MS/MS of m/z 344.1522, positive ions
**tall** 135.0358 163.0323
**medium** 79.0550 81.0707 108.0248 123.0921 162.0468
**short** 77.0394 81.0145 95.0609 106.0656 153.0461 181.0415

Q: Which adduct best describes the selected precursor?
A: [M+H]+
Q: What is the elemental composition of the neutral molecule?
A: C17H18FN5O2
Q: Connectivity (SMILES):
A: Cc1nc(C2(NC(=O)c3cc(F)cc4[nH]cnc34)CCCCC2)no1
Q: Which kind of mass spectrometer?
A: Bruker timsTOF Pro 2
Q: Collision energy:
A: 60 eV
Q: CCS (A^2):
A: 178.2
